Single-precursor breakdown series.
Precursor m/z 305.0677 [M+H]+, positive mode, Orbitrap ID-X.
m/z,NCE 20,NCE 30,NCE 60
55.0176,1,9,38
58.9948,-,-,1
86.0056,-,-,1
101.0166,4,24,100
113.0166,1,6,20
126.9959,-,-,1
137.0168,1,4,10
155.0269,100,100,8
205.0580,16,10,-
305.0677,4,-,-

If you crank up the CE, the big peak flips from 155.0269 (C6H7N2OS+) to 101.0166 (C3H5N2S+).
fragments	205.0580 C8H8F3N2O+; 155.0269 C6H7N2OS+; 113.0166 C4H5N2S+; 101.0166 C3H5N2S+; 55.0176 C3H3O+
formula	C11H11F3N4OS
smiles	Cc1cc(C(F)(F)F)nn1CCC(=O)Nc1nccs1
